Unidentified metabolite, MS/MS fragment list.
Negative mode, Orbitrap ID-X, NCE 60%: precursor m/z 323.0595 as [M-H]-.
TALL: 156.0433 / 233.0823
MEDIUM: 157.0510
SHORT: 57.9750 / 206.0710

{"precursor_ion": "C16H11N4O2S-", "fragments": "233.0823 C14H9N4-, 157.0510 C8H5N4-, 156.0433 C8H4N4-", "formula": "C16H12N4O2S", "rdbe": "13", "groups": "carboxylic acid, thioether, benzene ring, imidazole", "smiles": "O=C(O)CSc1nnc2n(-c3ccccc3)c3ccccc3n12"}
